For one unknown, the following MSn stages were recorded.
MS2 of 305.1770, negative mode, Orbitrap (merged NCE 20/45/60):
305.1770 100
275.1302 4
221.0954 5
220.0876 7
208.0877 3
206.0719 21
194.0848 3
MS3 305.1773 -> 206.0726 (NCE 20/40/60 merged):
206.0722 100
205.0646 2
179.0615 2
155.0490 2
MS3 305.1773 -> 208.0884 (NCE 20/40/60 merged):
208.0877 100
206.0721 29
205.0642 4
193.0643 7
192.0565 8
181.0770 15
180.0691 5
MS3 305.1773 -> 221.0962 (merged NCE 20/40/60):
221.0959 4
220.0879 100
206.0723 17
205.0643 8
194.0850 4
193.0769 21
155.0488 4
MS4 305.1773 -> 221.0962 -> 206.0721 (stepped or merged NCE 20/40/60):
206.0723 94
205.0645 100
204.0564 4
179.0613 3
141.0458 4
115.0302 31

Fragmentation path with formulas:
C19H21N4- -(C6H13N)-> C13H8N3-
C19H21N4- -(C6H11N)-> C13H10N3-
C19H21N4- -(C5H10N)-> C14H11N3- -(CH3)-> C13H8N3-
Q: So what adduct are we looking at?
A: [M-H]-
Q: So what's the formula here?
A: C19H22N4
Q: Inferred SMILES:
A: CCCc1cc(NC(C)CC)n2c(nc3ccccc32)c1C#N
